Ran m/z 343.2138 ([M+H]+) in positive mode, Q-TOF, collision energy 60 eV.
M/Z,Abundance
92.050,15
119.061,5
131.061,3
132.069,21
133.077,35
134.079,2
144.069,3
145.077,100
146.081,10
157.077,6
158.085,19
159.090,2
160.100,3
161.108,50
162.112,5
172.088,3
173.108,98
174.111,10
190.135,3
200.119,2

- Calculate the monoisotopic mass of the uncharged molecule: 342.2056
- What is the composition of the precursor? C19H27N4O2+
- Write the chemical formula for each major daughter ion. 173.108 C11H13N2+, 161.108 C10H13N2+, 145.077 C9H9N2+, 133.077 C8H9N2+, 132.069 C8H8N2+
- What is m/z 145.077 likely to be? C9H9N2+
- Which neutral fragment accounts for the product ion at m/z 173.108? C8H14N2O2
- Formula: C19H26N4O2
- Anyone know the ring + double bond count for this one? 9
- Which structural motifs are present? amide, benzene ring, imidazole
- Give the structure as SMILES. CCn1c(CCNC(=O)C(C)NC(=O)C2CCC2)nc2ccccc21
